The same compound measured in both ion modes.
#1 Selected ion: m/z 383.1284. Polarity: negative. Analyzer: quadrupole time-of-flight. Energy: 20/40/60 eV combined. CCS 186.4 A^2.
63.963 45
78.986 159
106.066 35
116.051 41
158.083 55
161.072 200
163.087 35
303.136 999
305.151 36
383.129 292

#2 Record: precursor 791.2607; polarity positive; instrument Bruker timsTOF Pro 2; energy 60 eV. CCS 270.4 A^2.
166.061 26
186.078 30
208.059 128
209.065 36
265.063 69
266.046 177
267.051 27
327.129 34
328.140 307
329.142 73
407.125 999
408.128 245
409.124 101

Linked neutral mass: 384.1357 from 383.1284 as [M-H]-; 384.1357 from 791.2607 as [2M+Na]+
Formula: C17H24N2O6S
Fragments: from the [M-H]- precursor, 303.136 C16H19N2O4-; 161.072 C9H9N2O-; 158.083 C7H12NO3-; 78.986 CH3O2S-; 63.963 O2S-
Smiles: Cc1ccccc1N(CC(=O)NC1(CC(=O)O)CCOCC1)S(C)(=O)=O
